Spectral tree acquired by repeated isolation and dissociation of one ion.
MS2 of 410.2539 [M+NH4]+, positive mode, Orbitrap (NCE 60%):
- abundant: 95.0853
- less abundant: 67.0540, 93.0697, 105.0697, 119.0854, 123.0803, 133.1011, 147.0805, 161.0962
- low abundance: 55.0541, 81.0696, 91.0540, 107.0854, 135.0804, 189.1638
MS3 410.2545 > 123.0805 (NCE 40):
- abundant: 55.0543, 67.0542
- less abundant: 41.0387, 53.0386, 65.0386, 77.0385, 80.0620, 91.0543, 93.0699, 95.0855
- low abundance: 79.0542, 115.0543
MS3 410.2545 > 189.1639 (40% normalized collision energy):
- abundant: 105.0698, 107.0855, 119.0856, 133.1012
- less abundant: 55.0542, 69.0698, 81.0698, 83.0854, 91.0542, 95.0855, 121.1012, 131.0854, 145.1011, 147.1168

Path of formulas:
C22H36NO6+ -(C14H25NO5)-> C8H11O+
C22H36NO6+ -(C8H15NO6)-> C14H21+
Formula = C22H32O6
Smiles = O(C(C)=O)C1(C)C(OC(=O)C2(C)OC2C)CCC2(C)CC(=O)C(=C(C)C)CC21
